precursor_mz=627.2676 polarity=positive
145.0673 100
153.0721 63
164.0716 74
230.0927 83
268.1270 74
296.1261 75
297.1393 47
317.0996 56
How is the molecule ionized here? [2M+H]+. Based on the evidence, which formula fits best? C18H19NO4. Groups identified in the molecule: carboxylic acid; amide; benzene ring; furan. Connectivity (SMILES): Cc1c(CNC(=O)C2CC3(C2)CC3C(=O)O)oc2ccccc12. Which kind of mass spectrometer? Bruker timsTOF Pro 2. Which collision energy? 40 eV.
